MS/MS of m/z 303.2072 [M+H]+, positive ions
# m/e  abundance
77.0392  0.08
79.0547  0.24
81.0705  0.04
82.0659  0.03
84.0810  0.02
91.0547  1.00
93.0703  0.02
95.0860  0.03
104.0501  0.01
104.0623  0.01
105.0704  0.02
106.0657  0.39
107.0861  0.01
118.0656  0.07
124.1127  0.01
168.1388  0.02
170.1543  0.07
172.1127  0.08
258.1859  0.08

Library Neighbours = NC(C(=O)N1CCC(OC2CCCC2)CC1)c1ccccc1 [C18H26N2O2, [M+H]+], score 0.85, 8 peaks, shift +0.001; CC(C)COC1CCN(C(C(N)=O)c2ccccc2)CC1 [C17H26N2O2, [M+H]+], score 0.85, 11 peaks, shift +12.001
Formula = C18H26N2O2
Fragments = 106.0657 C7H8N+, 91.0547 C7H7+, 79.0547 C6H7+
Smiles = NC(C(=O)N1CCC(C2CCOCC2)CC1)c1ccccc1
Instrument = Bruker timsTOF Pro 2
Collision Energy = 60 eV
Ccs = 176.4
